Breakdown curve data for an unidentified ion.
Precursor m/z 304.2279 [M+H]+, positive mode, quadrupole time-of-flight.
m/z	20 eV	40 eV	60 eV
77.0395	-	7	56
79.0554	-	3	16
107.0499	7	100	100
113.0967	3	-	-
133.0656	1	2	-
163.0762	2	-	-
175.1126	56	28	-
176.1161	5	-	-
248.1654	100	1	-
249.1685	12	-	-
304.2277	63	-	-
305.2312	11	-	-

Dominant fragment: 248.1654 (C15H22NO2+) at low energy, 107.0499 (C7H7O+) at high energy.
- Major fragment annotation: 248.1654 C15H22NO2+; 175.1126 C12H15O+; 107.0499 C7H7O+; 79.0554 C6H7+; 77.0395 C6H5+
- Empirical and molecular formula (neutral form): C19H29NO2
- Tentative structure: CC1(C)CC(NCc2cccc(OC3CCCC3)c2)CCO1
